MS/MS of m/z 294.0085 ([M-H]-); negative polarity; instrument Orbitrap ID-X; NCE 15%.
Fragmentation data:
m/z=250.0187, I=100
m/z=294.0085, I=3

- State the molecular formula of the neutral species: C14H11Cl2NO2
- Annotate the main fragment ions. 250.0187 C13H10Cl2N-
- Structure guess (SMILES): O=C(O)Cc1ccccc1Nc1c(Cl)cccc1Cl
- Name: diclofenac
